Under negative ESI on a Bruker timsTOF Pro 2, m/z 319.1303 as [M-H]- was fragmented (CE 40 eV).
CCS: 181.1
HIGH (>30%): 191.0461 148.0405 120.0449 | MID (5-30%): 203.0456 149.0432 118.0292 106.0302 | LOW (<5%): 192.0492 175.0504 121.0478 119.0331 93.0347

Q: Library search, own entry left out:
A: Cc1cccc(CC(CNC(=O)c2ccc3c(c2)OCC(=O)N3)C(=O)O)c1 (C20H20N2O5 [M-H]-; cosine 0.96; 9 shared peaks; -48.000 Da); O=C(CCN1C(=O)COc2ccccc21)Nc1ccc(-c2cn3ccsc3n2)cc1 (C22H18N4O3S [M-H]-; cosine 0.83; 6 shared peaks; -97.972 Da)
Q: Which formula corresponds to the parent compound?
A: C16H20N2O5
Q: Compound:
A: 2-ethyl-2-{[(3-oxo-3,4-dihydro-2H-1,4-benzoxazin-7-yl)formamido]methyl}butanoic acid
Q: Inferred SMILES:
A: CCC(CC)(CNC(=O)c1ccc2c(c1)OCC(=O)N2)C(=O)O
